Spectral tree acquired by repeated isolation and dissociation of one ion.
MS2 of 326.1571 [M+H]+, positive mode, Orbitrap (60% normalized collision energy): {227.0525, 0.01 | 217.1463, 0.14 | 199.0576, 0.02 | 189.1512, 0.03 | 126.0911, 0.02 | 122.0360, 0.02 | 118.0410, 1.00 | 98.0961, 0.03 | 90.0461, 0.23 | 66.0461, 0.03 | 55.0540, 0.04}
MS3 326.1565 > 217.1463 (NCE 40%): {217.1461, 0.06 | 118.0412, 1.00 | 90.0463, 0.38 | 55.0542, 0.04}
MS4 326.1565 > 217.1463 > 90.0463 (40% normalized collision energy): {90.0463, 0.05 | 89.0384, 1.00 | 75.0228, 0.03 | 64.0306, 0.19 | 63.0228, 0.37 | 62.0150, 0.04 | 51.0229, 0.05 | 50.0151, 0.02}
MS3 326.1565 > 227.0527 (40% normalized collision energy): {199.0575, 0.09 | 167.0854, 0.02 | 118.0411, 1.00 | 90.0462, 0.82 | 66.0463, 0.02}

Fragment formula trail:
C20H24NOS+ -(C6H5S)-> C14H19NO+ -(C7H13NO)-> C7H6+
C20H24NOS+ -(C6H13N)-> C14H11OS+
1. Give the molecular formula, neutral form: C20H23NOS
2. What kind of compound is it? Benzenoids > Benzene and substituted derivatives > Benzoic acids and derivatives
3. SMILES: O=C(c1ccc(CSc2ccccc2)cc1)N1CCCCCC1
4. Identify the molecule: 1-azepanyl-[4-[(phenylthio)methyl]phenyl]methanone
